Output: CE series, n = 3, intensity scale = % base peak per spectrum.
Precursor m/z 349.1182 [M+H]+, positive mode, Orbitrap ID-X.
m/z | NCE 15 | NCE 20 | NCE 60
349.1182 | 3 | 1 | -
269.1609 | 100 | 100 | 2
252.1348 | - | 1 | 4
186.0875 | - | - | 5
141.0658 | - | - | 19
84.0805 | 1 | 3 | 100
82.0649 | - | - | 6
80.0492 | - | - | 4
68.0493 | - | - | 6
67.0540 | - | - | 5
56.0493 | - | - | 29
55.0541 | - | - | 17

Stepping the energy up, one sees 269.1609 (C12H21N4O3+) lose its lead to 84.0805 (C5H10N+).
Peak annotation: 269.1609 C12H21N4O3+, 141.0658 C6H9N2O2+, 84.0805 C5H10N+, 56.0493 C3H6N+, 55.0541 C4H7+
Suggest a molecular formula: C12H20N4O6S
Class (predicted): Organic acids and derivatives / Carboxylic acids and derivatives
Tentative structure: O=C(NC1CCNCC1)C1CCC2CN1C(=O)N2OS(=O)(=O)O
What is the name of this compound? Relebactam
